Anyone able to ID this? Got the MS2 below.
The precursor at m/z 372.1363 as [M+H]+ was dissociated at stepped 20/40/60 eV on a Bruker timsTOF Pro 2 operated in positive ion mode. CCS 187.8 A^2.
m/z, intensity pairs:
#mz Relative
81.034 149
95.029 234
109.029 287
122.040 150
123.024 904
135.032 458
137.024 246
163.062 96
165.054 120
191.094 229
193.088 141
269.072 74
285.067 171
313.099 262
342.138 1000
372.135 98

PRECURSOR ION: C19H19FN3O4+
FORMULA: C19H18FN3O4
RDBE: 12
GROUPS: amide; benzene ring; aryl fluoride
SMILES: CCOc1ccc(-c2nonc2NC(=O)c2ccccc2F)cc1OCC
